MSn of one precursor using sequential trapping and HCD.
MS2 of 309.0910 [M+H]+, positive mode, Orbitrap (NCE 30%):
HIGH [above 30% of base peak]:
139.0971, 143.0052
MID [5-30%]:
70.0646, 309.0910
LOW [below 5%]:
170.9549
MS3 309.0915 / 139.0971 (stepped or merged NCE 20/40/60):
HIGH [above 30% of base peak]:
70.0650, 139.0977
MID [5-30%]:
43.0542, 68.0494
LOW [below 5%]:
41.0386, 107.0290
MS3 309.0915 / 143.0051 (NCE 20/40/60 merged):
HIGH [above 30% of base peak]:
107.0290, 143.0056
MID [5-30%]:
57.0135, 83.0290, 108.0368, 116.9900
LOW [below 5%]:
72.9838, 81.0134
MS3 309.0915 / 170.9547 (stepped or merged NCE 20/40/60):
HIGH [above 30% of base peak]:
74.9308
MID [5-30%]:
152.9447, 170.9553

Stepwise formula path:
C14H15ClFN4O+, minus C8H4ClFO gives C6H11N4+
C14H15ClFN4O+, minus C7H10N4O gives C7H5ClF+
Question: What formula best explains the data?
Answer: C14H14ClFN4O
Question: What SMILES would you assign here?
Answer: C1C(n2nccn2)CCN1C(=O)Cc1c(F)cccc1Cl
